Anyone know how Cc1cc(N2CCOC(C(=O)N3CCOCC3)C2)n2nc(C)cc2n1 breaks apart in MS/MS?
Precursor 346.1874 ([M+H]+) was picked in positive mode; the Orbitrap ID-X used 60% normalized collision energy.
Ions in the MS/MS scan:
over 30%: 70.0286	148.0867	162.1027	175.0977	189.1134	217.1085	231.1242	346.1871. 5 to 30%: 162.0896	191.1053	192.1131	204.1132.
